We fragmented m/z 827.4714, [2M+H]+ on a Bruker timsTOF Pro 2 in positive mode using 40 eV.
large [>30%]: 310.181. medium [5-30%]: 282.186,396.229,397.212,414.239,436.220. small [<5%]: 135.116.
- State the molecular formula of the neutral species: C23H31N3O4
- Main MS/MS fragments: 414.239 C23H32N3O4+, 397.212 C23H29N2O4+, 396.229 C23H30N3O3+, 310.181 C20H24NO2+, 282.186 C19H24NO+
- Resolved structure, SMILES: NC(=O)C(CO)NC(=O)C(Cc1ccccc1)NC(=O)C12CC3CC(CC(C3)C1)C2
